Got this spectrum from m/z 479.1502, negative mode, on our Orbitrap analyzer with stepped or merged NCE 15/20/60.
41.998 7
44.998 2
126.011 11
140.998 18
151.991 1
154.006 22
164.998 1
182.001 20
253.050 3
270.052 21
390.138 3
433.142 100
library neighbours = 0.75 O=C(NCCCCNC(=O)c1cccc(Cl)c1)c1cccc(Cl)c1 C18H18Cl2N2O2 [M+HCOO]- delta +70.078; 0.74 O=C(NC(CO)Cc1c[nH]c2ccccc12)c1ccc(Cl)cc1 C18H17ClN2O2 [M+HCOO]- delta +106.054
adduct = [M+HCOO]-
candidate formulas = C21H24ClFN4O3 (-0.2 ppm), C21H23F5O4 (+0.8 ppm), C13H24FN10O2PS (-1.4 ppm), C14H24ClFN10OS (-1.8 ppm), C12H27ClN6O9 (-1.9 ppm); 113 CHNOPSFCl formulas within 5 ppm
formula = C21H24ClFN4O3
fragments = 390.138 C20H22ClFN3O2-; 41.998 CNO-
diagnostic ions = 41.998 = cyanate
smiles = CC1CN(Cc2ccc(F)cc2)CCN1C(=O)COc1ccc(Cl)cc1NC(N)=O
